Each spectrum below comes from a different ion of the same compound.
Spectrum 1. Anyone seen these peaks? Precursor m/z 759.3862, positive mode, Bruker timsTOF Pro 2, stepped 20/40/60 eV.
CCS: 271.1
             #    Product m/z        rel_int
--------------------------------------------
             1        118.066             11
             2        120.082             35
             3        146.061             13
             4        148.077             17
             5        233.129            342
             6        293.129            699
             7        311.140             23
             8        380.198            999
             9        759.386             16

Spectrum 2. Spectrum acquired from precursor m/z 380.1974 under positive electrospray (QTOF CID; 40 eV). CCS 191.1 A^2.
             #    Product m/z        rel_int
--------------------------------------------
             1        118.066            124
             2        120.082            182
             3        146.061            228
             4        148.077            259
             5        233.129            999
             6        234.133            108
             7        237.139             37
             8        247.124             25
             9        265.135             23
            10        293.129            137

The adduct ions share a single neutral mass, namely 379.1895 from 759.3862 as [2M+H]+; 379.1901 from 380.1974 as [M+H]+.
formula	C22H25N3O3
fragments	from the [M+H]+ precursor, 293.129 C18H17N2O2+, 233.129 C13H17N2O2+, 148.077 C9H10NO+, 146.061 C9H8NO+, 120.082 C8H10N+
name	1-(2,3-dihydro-1H-indol-1-yl)-2-{[2-methyl-5-(morpholine-4-carbonyl)phenyl]amino}ethan-1-one
smiles	Cc1ccc(C(=O)N2CCOCC2)cc1NCC(=O)N1CCc2ccccc21
